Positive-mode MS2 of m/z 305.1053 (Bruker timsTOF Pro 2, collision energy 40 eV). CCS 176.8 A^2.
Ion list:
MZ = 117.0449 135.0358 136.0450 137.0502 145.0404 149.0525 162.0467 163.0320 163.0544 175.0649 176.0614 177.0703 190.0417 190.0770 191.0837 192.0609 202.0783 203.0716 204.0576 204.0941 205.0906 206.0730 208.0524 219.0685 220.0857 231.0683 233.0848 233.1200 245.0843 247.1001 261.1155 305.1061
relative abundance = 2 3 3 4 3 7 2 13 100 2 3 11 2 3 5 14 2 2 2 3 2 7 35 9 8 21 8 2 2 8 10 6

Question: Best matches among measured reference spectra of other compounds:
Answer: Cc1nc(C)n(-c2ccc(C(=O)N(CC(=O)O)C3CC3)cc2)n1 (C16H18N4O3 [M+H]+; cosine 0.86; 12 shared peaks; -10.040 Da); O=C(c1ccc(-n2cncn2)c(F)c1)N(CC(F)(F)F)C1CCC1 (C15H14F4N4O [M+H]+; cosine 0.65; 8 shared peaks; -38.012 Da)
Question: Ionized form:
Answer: [M+H]+
Question: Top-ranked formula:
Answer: C14H13FN4O3
Question: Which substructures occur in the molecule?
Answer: carboxylic acid, amide, benzene ring, aryl fluoride
Question: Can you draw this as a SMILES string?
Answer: O=C(O)CN(C(=O)c1ccc(-n2cncn2)c(F)c1)C1CC1
Question: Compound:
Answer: 2-{N-cyclopropyl-1-[3-fluoro-4-(1H-1,2,4-triazol-1-yl)phenyl]formamido}acetic acid
